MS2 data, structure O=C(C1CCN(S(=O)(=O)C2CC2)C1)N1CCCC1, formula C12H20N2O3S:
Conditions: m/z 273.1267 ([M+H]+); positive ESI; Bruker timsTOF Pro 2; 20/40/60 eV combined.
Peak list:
abundant (30-100%):
273.1276 [C12H21N2O3S+]
less abundant (5-30%):
202.0537 [C8H12NO3S+] 174.0587 [C7H12NO2S+] 151.1234 [C9H15N2+] 126.0918 [C7H12NO+] 110.0970 [C7H12N+] 72.0815 [C4H10N+] 70.0658 [C4H8N+]
low abundance (0-5%):
98.0605 [C5H8NO+] 68.0503 [C4H6N+]
CCS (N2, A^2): 159.3
